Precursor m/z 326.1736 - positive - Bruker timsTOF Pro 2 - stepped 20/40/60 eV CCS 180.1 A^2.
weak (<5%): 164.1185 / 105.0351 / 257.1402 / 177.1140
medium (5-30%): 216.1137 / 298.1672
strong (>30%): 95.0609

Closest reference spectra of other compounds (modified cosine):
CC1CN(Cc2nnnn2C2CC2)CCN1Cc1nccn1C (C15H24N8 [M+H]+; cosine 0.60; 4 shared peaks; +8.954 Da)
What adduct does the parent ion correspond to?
[M+H]+
Formula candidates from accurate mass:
C12H27N3O5S (-2.5 ppm), C16H19N7O (+3.7 ppm), C11H25FN5O3P (-4.9 ppm), C14H29Cl2N3O (-7.5 ppm); 31 CHNOPSFCl formulas within 10 ppm
Molecular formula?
C16H19N7O
SMILES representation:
CC(C(=O)N(C)Cc1nccn1C)n1nnc(-c2ccccc2)n1
